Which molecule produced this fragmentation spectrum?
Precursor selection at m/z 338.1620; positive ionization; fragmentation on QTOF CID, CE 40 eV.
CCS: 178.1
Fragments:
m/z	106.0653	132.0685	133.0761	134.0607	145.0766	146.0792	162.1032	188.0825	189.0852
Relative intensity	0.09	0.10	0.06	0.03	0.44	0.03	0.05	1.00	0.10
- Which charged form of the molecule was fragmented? [M+H]+
- Neutral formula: C18H19N5O2
- Please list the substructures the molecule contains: amide, urea, benzene ring, pyridine, imidazole
- Canonical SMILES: NC(=O)C(NC(=O)NCCc1cn2ccccc2n1)c1ccccc1
